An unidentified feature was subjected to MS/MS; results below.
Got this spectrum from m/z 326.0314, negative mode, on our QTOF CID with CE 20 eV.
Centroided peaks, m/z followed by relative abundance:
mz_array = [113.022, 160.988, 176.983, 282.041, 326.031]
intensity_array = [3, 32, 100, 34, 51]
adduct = [M-H]-
neutral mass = 327.0377
precursor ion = C14H10F2NO4S-
fragments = 282.041 C13H10F2NO2S-, 176.983 C6H3F2O2S-
neutral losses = CO2 (carbon dioxide) to 282.041
formula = C14H11F2NO4S
rdbe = 9
groups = carboxylic acid; aniline nitrogen; sulfonamide; benzene ring; aryl fluoride
smiles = CN(c1ccc(C(=O)O)cc1)S(=O)(=O)c1cc(F)cc(F)c1
name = 4-(N-methyl-3,5-difluorobenzenesulfonamido)benzoic acid
